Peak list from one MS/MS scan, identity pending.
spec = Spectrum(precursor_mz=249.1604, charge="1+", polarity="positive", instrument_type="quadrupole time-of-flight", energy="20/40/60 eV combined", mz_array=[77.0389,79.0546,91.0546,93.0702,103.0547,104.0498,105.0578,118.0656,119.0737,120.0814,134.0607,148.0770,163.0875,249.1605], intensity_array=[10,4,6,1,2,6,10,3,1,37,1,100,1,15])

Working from [M+H]+: M = 249.1604 - 1.0073 = 248.1531 Da.
Of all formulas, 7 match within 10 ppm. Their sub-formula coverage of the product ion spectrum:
C14H20N2O2 +2.6 ppm, 100%
C9H21ClN6 +6.0 ppm, 56%
C7H17FN8O +8.8 ppm, 88%
Going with C14H20N2O2 here - most fragments fit it, +2.6 ppm off, RDBE 6.
Key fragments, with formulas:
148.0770 C9H10NO+, loss of C5H11NO
120.0814 C8H10N+, loss of C6H11NO2
105.0578 C7H7N+, loss of C7H14NO2
104.0498 C7H6N+, loss of C7H15NO2
77.0389 C6H5+, loss of C8H16N2O2; phenyl
Confirmed: CN(C)c1cccc(C(=O)NCC2CCCO2)c1 (C14H20N2O2).
